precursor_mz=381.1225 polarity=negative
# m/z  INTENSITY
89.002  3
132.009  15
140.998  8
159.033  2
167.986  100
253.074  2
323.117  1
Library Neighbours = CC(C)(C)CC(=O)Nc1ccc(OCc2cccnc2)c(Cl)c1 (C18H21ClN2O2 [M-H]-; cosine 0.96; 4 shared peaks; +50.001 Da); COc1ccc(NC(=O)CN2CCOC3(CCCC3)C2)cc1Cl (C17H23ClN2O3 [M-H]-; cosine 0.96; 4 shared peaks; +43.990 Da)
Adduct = [M-H]-
Candidate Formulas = C18H23ClN2O5 (+0.6 ppm), C17H15FN8O2 (-1.1 ppm), C12H23F4N2O5P (+4.5 ppm), C13H23FN4O6S (-6.4 ppm), C12H20F6N4OS (+9.4 ppm); 134 CHNOPSFCl formulas within 10 ppm
Formula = C18H23ClN2O5
Precursor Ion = C18H22ClN2O5-
Smiles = CCCC(=O)N1CCCCC1C(=O)Nc1ccc(OCC(=O)O)c(Cl)c1
Instrument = Bruker timsTOF Pro 2
Collision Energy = 60 eV
Ccs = 196.0
